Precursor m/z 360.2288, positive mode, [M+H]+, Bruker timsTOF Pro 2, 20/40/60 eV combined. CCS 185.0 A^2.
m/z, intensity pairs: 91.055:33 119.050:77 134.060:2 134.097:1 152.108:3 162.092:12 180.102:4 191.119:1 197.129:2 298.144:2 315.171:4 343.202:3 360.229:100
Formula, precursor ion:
C20H30N3O3+
Fragment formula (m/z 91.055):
C7H7+
What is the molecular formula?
C20H29N3O3
Which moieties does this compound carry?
amide, tertiary amine, benzene ring, piperidine
Structure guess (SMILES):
CN(C)C(=O)c1cccc(CN2CCC(C3OCCC3C(N)=O)CC2)c1
